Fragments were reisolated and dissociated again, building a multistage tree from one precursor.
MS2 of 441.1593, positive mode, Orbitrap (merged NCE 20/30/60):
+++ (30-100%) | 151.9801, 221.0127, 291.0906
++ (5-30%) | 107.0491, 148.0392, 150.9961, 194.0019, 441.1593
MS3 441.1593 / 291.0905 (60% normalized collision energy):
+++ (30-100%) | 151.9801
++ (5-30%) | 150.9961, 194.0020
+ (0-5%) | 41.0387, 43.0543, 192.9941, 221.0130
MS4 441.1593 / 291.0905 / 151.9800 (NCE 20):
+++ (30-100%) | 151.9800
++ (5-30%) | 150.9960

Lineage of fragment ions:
C22H25N4O4S+, minus C9H10O2 gives C13H15N4O2S+
{"adduct": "[M+H]+", "formula": "C22H24N4O4S", "smiles": "O=C(Cn1nc2n(CCC(C)C)c(=O)c3sccc3n2c1=O)c1ccc(OCC)cc1"}
